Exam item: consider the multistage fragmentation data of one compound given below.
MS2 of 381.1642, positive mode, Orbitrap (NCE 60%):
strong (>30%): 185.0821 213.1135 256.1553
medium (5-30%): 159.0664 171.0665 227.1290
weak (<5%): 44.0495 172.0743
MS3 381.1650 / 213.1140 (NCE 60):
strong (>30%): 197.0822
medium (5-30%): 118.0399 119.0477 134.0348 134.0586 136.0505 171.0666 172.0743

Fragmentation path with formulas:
C17H20F3N6O+, minus C5H7F3N2O gives C12H13N4+
1. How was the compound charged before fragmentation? [M+H]+
2. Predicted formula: C17H19F3N6O
3. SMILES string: CCC1CN(C(=O)NCC(F)(F)F)CC1c1cnc2cnc3[nH]ccc3n12
4. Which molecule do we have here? Upadacitinib
